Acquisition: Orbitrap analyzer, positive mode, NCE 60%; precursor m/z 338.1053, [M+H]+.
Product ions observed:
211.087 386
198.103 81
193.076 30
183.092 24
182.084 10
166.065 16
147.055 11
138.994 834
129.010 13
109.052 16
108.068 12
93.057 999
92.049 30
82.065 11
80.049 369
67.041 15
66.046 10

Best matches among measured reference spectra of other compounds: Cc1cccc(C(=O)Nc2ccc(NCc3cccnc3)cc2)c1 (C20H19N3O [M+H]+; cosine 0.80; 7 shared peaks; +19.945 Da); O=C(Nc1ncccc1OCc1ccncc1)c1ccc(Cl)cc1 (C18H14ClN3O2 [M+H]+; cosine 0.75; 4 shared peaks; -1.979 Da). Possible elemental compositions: C11H17ClF5N3O (0.0 ppm), C19H16ClN3O (-0.5 ppm), C11H18Cl2FN7 (-1.3 ppm); 37 CHNOPSFCl formulas within 5 ppm. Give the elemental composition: C19H16ClN3O. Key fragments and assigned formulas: 211.087 C13H11N2O+; 198.103 C12H12N3+; 193.076 C13H9N2+; 138.994 C7H4ClO+; 93.057 C6H7N+; 92.049 C6H6N+; 80.049 C5H6N+. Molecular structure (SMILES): O=C(Nc1cccc(NCc2ccncc2)c1)c1ccccc1Cl.
